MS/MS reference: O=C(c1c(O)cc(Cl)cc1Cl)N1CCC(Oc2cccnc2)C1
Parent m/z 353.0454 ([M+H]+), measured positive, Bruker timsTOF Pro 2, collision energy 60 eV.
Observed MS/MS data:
short (below 5%) | 68.050; 78.035
medium (5-30%) | 70.066; 132.961; 188.951
tall (above 30% of base peak) | 96.045
Collision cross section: 172.6
